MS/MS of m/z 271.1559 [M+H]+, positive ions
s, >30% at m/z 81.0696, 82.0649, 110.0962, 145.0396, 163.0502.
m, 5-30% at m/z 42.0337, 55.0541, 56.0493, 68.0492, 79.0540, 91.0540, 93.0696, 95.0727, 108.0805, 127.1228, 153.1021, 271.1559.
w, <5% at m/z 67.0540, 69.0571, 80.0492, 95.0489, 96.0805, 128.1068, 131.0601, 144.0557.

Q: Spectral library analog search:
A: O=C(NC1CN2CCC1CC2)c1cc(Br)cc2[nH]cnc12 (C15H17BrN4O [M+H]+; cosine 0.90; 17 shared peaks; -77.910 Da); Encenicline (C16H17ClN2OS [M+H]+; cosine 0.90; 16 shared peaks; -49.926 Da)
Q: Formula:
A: C15H18N4O
Q: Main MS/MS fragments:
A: 153.1021 C8H13N2O+; 145.0396 C8H5N2O+; 110.0962 C7H12N+; 82.0649 C5H8N+; 81.0696 C6H9+; 68.0492 C4H6N+; 56.0493 C3H6N+; 55.0541 C4H7+
Q: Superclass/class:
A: Organoheterocyclic compounds > Benzopyrazoles
Q: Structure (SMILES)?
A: O=C(NC1CN2CCC1CC2)c1n[nH]c2ccccc12
Q: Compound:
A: Facinicline
Q: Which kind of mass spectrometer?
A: Orbitrap ID-X
Q: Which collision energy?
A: NCE 60%
